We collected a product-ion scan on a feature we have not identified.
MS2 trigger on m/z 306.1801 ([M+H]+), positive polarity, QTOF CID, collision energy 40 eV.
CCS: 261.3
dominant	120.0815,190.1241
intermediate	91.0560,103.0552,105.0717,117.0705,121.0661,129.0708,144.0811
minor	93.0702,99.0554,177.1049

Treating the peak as [M+H]+ leaves a neutral of 306.1801 - 1.0073 = 305.1728 Da.
Accurate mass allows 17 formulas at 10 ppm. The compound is C16H23N3O3 (-3.7 ppm, 7 rings plus double bonds).
Top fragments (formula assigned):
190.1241 C12H16NO+, loss of C4H8N2O2
144.0811 C10H10N+, loss of C6H14N2O3
129.0708 C10H9+, loss of C6H15N3O3
120.0815 C8H10N+, loss of C8H14N2O3
117.0705 C9H9+, loss of C7H15N3O3
105.0717 C8H9+, loss of C8H15N3O3
103.0552 C8H7+, loss of C8H17N3O3
99.0554 C4H7N2O+, loss of C12H17NO2
91.0560 C7H7+, loss of C9H17N3O3; benzyl/tropylium
Each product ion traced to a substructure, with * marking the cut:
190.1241 *C(CN1CCOCC1)c1ccccc1
120.0815 *CC(N*)c1ccccc1
105.0717 *CC(*)c1ccccc1
103.0552 *CC(*)c1ccccc1
The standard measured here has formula C16H23N3O3 and structure C(CN1CCOCC1)(NC(=O)CNC(C)=O)c1ccccc1.
